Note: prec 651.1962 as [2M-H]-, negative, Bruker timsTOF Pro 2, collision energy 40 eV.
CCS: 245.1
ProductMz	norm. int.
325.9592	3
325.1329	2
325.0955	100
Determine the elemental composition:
C11H17F3N4O2S
